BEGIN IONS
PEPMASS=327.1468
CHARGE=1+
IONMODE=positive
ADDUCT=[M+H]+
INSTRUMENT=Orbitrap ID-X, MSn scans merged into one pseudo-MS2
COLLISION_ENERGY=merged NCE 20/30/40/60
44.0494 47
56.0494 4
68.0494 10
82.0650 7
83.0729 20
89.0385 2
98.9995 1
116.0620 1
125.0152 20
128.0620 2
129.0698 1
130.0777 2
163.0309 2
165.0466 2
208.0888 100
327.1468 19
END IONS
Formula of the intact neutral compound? C16H23ClN2O3
Elemental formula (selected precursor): C16H24ClN2O3+
Which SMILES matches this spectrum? COC(=O)NCCOC(c1cccc(Cl)c1)C1CCCNC1
